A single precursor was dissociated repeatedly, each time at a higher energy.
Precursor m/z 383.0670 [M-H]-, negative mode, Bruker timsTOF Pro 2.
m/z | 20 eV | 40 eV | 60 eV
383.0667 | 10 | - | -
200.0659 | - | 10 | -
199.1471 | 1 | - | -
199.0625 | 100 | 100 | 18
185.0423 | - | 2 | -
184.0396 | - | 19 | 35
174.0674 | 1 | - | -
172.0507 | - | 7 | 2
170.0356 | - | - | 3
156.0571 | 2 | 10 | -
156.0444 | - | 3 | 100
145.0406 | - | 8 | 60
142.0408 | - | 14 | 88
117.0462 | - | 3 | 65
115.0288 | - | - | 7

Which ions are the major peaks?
199.0625 C10H7N4O-, 117.0462 C7H5N2-
So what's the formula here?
C17H13ClN6O3
Give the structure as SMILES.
Cn1c(=O)c2ccccc2n2c(CNc3ccc(Cl)c([N+](=O)[O-])c3)nnc12
